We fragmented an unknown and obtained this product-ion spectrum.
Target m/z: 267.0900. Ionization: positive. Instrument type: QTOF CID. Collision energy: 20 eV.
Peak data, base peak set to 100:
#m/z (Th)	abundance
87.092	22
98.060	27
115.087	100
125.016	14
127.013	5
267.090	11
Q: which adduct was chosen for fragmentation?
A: [M+H]+
Q: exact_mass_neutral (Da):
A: 266.0822
Q: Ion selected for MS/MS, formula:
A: C13H16ClN2O2+
Q: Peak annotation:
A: 125.016 C7H6Cl+; 115.087 C5H11N2O+; 98.060 C5H8NO+; 87.092 C4H11N2+
Q: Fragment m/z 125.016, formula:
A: C7H6Cl+
Q: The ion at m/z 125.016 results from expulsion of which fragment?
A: C6H10N2O2
Q: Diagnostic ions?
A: 125.016 = chlorobenzyl
Q: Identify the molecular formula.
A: C13H15ClN2O2
Q: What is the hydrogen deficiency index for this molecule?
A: 7
Q: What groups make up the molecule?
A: amide, lactam, benzene ring, aryl chloride
Q: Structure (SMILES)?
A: CC1(NC(=O)Cc2cccc(Cl)c2)CCNC1=O
